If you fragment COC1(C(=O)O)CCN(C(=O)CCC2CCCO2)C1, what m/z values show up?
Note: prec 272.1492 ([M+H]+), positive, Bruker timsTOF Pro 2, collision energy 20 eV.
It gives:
Abundant (>30%): [127.0759 [C7H11O2+],146.0818 [C6H12NO3+],272.1499 [C13H22NO5+]]
Less abundant (5-30%): [85.0286 [C4H5O2+],254.1394 [C13H20NO4+]]
Low abundance (<5%): [81.0701 [C6H9+],100.0759 [C5H10NO+],109.0652 [C7H9O+]]
Collision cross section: 161.2
